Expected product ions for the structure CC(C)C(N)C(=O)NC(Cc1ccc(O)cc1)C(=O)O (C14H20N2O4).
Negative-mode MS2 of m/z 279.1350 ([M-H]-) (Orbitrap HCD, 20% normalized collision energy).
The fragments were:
279.134	100	C14H19N2O4-
235.144	11	C13H19N2O2-
180.066	8	C9H10NO3-
173.093	6	C7H13N2O3-
163.040	4	C9H7O3-
119.050	6	C8H7O-
115.087	27	C5H11N2O-
